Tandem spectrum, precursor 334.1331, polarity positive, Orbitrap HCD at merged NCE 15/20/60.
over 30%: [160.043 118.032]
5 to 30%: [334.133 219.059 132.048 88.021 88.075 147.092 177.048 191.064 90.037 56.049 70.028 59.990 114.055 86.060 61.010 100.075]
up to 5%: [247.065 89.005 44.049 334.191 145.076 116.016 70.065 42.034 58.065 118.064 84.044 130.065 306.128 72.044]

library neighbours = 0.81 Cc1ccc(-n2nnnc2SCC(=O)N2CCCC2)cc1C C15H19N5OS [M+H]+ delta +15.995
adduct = [M+H]+
formula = C15H19N5O2S
smiles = n1(-c2c(C)cccc2C)nnnc1SCC(=O)N1CCOCC1
